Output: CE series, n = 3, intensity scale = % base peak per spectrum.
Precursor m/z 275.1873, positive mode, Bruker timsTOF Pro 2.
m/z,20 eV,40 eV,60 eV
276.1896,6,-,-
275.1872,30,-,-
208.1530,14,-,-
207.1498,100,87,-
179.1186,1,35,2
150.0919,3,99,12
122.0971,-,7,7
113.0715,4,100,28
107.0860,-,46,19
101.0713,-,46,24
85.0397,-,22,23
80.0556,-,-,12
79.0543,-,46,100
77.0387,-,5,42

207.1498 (C12H19N2O+) is most intense at low collision energy but is overtaken by 79.0543 (C6H7+) at high collision energy.
Note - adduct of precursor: [M+H]+
Elemental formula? C15H22N4O
Identify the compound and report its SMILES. O=C(NCCCn1ccnc1)N1CC2C3CCC(C3)C21
